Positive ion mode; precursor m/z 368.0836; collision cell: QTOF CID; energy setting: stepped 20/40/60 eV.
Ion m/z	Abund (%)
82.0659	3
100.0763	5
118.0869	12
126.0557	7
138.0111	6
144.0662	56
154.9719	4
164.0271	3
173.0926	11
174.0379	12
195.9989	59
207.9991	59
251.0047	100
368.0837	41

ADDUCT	[M+H]+
FORMULA	C16H18ClN3O3S
PRECURSOR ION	C16H19ClN3O3S+
FRAGMENTS	251.0047 C11H8ClN2OS+; 207.9991 C10H7ClNS+; 195.9989 C9H7ClNS+; 174.0379 C10H8NS+; 144.0662 C6H10NO3+
SMILES	O=C(NCc1cnc(-c2ccc(Cl)cc2)s1)N1CC(O)CC1CO
NAME	(2S,4S)-N-{[2-(4-chlorophenyl)-1,3-thiazol-5-yl]methyl}-4-hydroxy-2-(hydroxymethyl)pyrrolidine-1-carboxamide
